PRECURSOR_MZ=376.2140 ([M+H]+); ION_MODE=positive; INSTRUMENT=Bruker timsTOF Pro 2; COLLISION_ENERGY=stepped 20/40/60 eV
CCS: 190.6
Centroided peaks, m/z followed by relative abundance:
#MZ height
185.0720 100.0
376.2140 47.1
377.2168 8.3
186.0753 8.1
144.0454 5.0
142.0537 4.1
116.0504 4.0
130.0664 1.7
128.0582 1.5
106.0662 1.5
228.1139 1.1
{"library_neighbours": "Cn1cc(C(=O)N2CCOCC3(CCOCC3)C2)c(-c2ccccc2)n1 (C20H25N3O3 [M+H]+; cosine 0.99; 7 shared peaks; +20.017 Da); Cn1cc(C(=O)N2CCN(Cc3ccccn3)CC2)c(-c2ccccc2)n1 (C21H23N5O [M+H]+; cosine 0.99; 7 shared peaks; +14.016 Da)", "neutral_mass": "375.2059", "candidate_formulas": "C11H30FN7O4S (+0.9 ppm), C10H28F2N9O2P (-1.2 ppm), C22H25N5O (+2.2 ppm), C14H26F5N5O (+2.6 ppm), C16H29F4NO4 (+9.2 ppm); 43 CHNOPSFCl formulas within 10 ppm", "formula": "C22H25N5O", "smiles": "CC(c1ccccn1)N1CCN(C(=O)c2cn(C)nc2-c2ccccc2)CC1"}
